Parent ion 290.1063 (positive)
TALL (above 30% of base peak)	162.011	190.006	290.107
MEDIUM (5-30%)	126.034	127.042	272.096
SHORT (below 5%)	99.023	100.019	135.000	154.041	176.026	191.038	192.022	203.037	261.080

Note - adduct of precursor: [M+H]+. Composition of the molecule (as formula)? C15H16ClN3O. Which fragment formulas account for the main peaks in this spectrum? 272.096 C15H15ClN3+, 192.022 C10H7ClNO+, 190.006 C10H5ClNO+, 162.011 C9H5ClN+, 127.042 C9H5N+, 126.034 C9H4N+. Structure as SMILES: NCC1CCN(C(=O)c2cc(Cl)cc3cccnc23)C1. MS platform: Bruker timsTOF Pro 2. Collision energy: 20/40/60 eV combined. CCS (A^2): 164.0.
